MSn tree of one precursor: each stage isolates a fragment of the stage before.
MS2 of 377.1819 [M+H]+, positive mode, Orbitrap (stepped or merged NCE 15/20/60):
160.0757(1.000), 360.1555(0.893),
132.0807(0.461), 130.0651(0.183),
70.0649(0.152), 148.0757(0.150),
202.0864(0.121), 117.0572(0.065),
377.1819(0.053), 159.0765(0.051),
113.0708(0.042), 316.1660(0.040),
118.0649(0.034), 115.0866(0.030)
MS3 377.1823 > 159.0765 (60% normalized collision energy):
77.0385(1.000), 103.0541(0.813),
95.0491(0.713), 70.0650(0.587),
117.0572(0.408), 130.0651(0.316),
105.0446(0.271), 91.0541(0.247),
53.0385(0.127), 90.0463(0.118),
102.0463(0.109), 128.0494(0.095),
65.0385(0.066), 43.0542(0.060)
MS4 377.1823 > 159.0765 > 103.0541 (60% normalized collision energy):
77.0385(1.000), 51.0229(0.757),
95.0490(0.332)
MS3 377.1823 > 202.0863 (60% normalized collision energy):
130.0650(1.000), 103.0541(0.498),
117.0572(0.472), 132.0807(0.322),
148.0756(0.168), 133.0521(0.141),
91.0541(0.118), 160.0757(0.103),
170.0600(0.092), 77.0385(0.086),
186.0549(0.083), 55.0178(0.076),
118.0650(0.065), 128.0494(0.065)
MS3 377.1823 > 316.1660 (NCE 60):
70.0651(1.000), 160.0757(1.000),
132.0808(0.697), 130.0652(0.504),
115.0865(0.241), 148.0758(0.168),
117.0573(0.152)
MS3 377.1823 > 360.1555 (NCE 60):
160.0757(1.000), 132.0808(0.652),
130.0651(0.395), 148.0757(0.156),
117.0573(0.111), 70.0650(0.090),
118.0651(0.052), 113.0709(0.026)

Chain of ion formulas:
C18H25N4O5+ -(C12H14N2O2)-> C6H11N2O3+
C18H25N4O5+ -(C6H13N3O3)-> C12H12NO2+
C18H25N4O5+ -(CH3NO2)-> C17H22N3O3+
C18H25N4O5+ -(H3N)-> C18H22N3O5+
{"formula": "C18H24N4O5", "class": "Carboxylic acids and derivatives / Amino acids, peptides, and analogues", "smiles": "COc1cccc2ccn(CCC(=O)NC(CCCNC(N)=O)C(=O)O)c12"}
